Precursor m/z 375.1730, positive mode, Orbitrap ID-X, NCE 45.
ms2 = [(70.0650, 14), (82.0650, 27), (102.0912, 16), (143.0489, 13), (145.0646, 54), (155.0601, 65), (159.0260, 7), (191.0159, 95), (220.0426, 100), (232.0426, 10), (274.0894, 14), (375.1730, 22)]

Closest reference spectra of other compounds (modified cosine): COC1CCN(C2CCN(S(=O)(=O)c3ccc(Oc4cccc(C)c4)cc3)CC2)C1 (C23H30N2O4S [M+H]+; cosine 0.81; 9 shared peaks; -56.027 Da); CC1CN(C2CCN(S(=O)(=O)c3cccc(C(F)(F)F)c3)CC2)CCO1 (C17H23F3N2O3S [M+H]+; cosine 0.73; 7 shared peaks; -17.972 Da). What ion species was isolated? [M+H]+. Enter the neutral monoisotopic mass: 374.1664. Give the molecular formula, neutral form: C20H26N2O3S. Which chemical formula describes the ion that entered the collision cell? C20H27N2O3S+. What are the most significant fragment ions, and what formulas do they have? 274.0894 C15H16NO2S+, 232.0426 C12H10NO2S+, 220.0426 C11H10NO2S+, 191.0159 C10H7O2S+, 102.0912 C5H12NO+, 82.0650 C5H8N+, 70.0650 C4H8N+. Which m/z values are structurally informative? 70.0650 = pyrrolinium (proline/pyrrolidine immonium). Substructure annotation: methoxy, tertiary amine, sulfonamide, benzene ring, piperidine, pyrrolidine. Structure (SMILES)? COC1CCN(C2CCN(S(=O)(=O)c3cccc4ccccc34)CC2)C1.
